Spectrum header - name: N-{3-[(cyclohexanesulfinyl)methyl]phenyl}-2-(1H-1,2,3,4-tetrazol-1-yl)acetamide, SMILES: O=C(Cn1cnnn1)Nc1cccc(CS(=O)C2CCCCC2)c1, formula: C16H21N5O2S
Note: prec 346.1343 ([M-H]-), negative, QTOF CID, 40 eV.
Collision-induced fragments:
strong (>30%): 105.059 187.075
medium (5-30%): 136.023 215.081 218.039
weak (<5%): 82.018
CCS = 182.8
